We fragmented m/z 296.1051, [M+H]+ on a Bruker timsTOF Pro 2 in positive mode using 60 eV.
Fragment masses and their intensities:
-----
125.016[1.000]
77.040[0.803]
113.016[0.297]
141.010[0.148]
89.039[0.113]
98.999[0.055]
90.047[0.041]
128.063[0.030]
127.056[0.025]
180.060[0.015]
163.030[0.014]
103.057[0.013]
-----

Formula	C15H18ClNO3
Smiles	CCOC(=O)C(c1ccc(Cl)cc1)N(C(C)=O)C1CC1
